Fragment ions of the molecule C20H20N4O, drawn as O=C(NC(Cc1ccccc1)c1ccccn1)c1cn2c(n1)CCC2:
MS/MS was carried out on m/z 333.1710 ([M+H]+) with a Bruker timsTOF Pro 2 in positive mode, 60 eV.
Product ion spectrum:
182.0971 | 24 = C13H12N+; 180.0815 | 25 = C13H10N+; 167.0736 | 70; 135.0558 | 100 = C7H7N2O+; 107.0609 | 22 = C6H7N2+; 107.0246 | 15 = C5H3N2O+; 80.0504 | 14 = C5H6N+; 78.0347 | 7 = C5H4N+
